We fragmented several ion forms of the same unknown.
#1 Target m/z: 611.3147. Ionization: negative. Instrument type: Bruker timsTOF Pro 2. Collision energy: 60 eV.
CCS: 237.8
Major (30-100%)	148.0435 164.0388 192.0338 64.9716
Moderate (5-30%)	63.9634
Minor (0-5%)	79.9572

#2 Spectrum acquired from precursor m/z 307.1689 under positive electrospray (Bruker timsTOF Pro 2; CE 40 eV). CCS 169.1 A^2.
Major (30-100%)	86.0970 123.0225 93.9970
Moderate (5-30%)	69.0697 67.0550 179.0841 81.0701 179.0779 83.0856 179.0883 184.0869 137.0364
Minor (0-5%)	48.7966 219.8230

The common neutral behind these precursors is 306.1610 from 611.3147 as [2M-H]-, 306.1616 from 307.1689 as [M+H]+.
{"formula": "C13H26N2O4S", "fragments": "from the [M+H]+ precursor, 123.0225 C2H7N2O2S+, 93.9970 CH4NO2S+, 86.0970 C5H12N+, 69.0697 C5H9+, 67.0550 C5H7+", "smiles": "CCC(C)C(NS(=O)(=O)N(C)C1CCCCC1)C(=O)O"}
